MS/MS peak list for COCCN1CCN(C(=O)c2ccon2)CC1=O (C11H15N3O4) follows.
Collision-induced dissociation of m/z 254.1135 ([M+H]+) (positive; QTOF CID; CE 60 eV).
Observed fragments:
68.0504 [3] (C4H6N+) | 70.0296 [7] (C3H4NO+) | 70.0661 [9] (C4H8N+) | 80.0501 [3] (C5H6N+) | 81.0449 [3] (C4H5N2+) | 85.0524 [3] (C4H7NO+) | 95.0246 [9] (C4H3N2O+) | 95.0611 [16] (C5H7N2+) | 96.0087 [100] (C4H2NO2+) | 96.0450 [3] (C5H6NO+) | 97.0407 [3] (C4H5N2O+) | 97.0768 [10] (C5H9N2+) | 98.0609 [35] (C5H8NO+) | 99.0679 [19] (C5H9NO+) | 107.0608 [3] (C6H7N2+) | 111.0559 [7] (C5H7N2O+) | 123.0550 [6] (C6H7N2O+) | 125.0715 [56] (C6H9N2O+) | 127.0872 [4] (C6H11N2O+) | 135.0555 [4] (C7H7N2O+)
CCS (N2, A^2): 154.3
